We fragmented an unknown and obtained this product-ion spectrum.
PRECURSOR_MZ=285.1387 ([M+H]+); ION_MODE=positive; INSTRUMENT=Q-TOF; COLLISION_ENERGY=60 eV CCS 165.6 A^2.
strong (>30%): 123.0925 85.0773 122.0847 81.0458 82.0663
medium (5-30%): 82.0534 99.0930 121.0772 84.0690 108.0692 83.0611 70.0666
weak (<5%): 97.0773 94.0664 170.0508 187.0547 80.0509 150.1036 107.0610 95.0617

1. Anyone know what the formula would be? C12H20N4O2S
2. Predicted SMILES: CC1CN(S(=O)(=O)c2cn3c(n2)CCCC3)CCN1
3. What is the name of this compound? (3S)-1-{5H,6H,7H,8H-imidazo[1,2-a]pyridine-2-sulfonyl}-3-methylpiperazine
